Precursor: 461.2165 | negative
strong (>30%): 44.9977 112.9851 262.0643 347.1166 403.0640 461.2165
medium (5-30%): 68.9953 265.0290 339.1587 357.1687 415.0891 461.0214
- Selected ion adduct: [M+HCOO]-
- Which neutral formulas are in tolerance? C21H24N10 (-0.6 ppm), C11H30FN10O4P (+2.4 ppm), C19H39Cl2FN2S (-2.9 ppm), C12H33ClN10O2S (-3.4 ppm), C24H32O6 (-3.8 ppm); 50 CHNOPSFCl formulas within 5 ppm
- Formula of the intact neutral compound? C24H32O6
- How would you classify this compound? Lipids and lipid-like molecules > Steroids and steroid derivatives > Hydroxysteroids
- Resolved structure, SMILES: CC1(C)OC2CC3C4CCC5=CC(=O)C=CC5(C)C4C(O)CC3(C)C2(C(=O)CO)O1
- What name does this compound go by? Desonide
- Instrument: Orbitrap ID-X
- Collision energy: merged NCE 15/20/60
